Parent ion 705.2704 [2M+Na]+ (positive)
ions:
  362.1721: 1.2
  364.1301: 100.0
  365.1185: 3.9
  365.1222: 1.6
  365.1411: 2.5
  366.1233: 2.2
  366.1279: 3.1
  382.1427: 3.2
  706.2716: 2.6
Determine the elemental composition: C15H23N3O4S
Major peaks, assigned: 364.1301 C15H23N3NaO4S+
Instrument: Bruker timsTOF Pro 2
CE: 20 eV
CCS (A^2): 255.6
